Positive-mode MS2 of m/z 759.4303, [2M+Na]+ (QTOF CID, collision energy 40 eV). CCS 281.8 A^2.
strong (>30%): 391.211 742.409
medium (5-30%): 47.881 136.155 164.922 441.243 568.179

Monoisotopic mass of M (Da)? 368.2212. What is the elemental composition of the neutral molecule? C21H28N4O2. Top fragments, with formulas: 391.211 C21H28N4NaO2+. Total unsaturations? 10.
